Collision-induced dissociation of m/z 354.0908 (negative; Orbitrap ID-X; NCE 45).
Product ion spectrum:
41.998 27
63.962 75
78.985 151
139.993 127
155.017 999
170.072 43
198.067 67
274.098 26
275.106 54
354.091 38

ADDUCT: [M-H]-
NEUTRAL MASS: 355.0991
PRECURSOR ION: C18H16N3O3S-
FRAGMENTS: 275.106 C17H13N3O-; 198.067 C11H8N3O-; 155.017 C7H7O2S-; 78.985 CH3O2S-; 63.962 O2S-
DIAGNOSTIC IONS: 41.998 = cyanate
FORMULA: C18H17N3O3S
RDBE: 12
GROUPS: amide, sulfone, benzene ring, imidazole
SMILES: c1c(NC(=O)c2ccc(S(C)(=O)=O)cc2)cccc1-c1nccn1C
